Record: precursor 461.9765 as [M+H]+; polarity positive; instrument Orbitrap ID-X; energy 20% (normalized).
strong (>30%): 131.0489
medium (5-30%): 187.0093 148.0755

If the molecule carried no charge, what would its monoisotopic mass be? 460.9690
Formula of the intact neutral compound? C18H15Cl4N3OS
Q: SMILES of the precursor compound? O=C(C=Cc1ccccc1)NC(NC(=S)Nc1ccc(Cl)cc1)C(Cl)(Cl)Cl
